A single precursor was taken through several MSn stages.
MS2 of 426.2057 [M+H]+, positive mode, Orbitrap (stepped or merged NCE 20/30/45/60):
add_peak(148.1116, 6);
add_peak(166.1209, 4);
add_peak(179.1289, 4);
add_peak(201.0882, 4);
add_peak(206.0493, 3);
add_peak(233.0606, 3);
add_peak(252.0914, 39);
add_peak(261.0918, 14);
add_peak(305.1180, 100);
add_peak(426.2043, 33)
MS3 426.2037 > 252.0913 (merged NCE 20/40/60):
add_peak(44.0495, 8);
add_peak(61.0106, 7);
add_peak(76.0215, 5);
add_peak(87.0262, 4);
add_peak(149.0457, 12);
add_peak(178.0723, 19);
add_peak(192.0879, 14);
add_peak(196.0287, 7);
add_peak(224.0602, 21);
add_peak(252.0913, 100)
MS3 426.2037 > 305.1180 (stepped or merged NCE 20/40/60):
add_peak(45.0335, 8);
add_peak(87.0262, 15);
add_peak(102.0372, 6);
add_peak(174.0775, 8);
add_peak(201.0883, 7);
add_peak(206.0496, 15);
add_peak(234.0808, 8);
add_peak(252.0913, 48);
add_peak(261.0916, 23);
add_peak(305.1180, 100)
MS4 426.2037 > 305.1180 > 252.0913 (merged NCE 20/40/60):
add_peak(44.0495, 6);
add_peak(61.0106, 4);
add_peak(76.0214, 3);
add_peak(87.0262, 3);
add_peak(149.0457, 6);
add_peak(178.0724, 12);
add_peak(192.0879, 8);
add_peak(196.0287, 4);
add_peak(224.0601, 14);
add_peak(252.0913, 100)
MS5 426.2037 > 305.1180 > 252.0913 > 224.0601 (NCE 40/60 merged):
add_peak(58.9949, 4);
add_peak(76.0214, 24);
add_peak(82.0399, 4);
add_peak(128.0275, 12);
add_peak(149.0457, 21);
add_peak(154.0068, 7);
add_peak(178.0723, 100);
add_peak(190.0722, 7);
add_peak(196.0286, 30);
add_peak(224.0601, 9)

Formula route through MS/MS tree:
C21H28N7OS+ -(C8H11N)-> C13H17N6OS+ -(C3H3N)-> C10H14N5OS+ -(C2H4)-> C8H10N5OS+
Q: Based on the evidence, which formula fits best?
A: C21H27N7OS
Q: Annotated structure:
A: CCN(CCNC(=O)c1nc(N2CCSCC2)c2cnn(C)c2n1)c1ccccc1
Q: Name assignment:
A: N-{2-[ETHYL(PHENYL)AMINO]ETHYL}-1-METHYL-4-(THIOMORPHOLIN-4-YL)-1H-PYRAZOLO[3,4-D]PYRIMIDINE-6-CARBOXAMIDE
